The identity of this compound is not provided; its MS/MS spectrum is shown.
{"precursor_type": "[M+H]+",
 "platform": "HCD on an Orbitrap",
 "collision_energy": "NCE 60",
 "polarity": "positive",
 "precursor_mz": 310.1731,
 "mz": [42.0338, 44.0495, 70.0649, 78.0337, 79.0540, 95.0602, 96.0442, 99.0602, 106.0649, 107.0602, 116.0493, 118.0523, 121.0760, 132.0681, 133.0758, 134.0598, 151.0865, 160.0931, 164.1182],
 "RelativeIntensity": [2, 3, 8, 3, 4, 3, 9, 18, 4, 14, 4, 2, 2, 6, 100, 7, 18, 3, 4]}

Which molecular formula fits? C16H21F2N3O
List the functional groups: amide; aniline nitrogen; pyridine
Structure, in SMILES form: CN(C(=O)C1CCC(F)(F)CC1)C1CN(c2ccccn2)C1
